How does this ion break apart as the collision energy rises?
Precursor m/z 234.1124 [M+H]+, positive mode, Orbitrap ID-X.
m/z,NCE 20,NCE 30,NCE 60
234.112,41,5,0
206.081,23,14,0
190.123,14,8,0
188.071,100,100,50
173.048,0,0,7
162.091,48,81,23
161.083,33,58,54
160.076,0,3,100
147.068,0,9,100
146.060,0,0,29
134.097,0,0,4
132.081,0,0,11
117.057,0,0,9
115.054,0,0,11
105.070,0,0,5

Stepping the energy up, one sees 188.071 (C11H10NO2+) lose its lead to 160.076 (C10H10NO+).
Fragments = 206.081 C11H12NO3+; 190.123 C12H16NO+; 188.071 C11H10NO2+; 162.091 C10H12NO+; 161.083 C10H11NO+; 160.076 C10H10NO+; 147.068 C9H9NO+; 146.060 C9H8NO+
Formula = C13H15NO3
Class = Indolecarboxylic acids and derivatives
Name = Mecarbinate
Smiles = CCOC(=O)c1c(C)n(C)c2ccc(O)cc12
